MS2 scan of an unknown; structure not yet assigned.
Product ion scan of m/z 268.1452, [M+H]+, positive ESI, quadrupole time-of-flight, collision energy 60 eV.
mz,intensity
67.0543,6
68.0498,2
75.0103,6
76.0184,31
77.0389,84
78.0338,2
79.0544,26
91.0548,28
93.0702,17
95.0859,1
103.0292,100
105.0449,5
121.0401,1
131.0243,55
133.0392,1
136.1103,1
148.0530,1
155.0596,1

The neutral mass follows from [M+H]+ as 268.1452 - 1.0073 = 267.1379 Da.
Of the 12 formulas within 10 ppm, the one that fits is C16H17N3O (+2.9 ppm, RDBE 10).
Annotated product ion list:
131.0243 C7H3N2O+, loss of C9H15N
103.0292 C6H3N2+, loss of C10H15NO
93.0702 C7H9+, loss of C9H9N3O
91.0548 C7H7+, loss of C9H11N3O
79.0544 C6H7+, loss of C10H11N3O
77.0389 C6H5+, loss of C10H13N3O
76.0184 C5H2N+, loss of C11H16N2O
75.0103 C5HN+, loss of C11H17N2O
67.0543 C5H7+, loss of C11H11N3O
These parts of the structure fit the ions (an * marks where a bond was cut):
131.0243 *C(=O)c1cnccc1C#N
103.0292 *c1cnccc1C#N
93.0702 *C1C2CCC(C2)C1*
91.0548 *C1C2CCC(C2)C1*
The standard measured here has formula C16H17N3O and structure N#Cc1ccncc1C(=O)N1CC2C3CCC(C3)C2C1.
